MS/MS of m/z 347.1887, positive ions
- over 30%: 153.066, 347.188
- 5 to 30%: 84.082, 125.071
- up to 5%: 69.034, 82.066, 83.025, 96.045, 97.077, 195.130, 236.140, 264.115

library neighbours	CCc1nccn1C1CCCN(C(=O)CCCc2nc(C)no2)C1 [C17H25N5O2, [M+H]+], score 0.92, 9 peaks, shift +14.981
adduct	[M+H]+
candidate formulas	C16H28FN2O3P (-2.1 ppm), C18H23FN4O2 (+2.7 ppm), C15H27ClF4N2 (+4.4 ppm), C23H23FN2 (-9.0 ppm), C11H28FN4O5P (+9.5 ppm); 44 CHNOPSFCl formulas within 10 ppm
formula	C18H23FN4O2
precursor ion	C18H24FN4O2+
diagnostic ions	84.082 = tetrahydropyridinium (piperidine type)
smiles	Cc1noc(CCCC(=O)N2CCC(Nc3ccc(F)cc3)CC2)n1
instrument	Bruker timsTOF Pro 2
collision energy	stepped 20/40/60 eV
ccs	184.8
